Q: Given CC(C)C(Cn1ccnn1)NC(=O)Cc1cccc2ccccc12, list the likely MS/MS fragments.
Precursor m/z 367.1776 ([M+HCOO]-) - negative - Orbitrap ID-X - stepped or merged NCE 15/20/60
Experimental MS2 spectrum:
- dominant: 44.998 / 141.070 [C11H9-] / 321.172 [C19H21N4O-]
- intermediate: 68.025 [C2H2N3-]
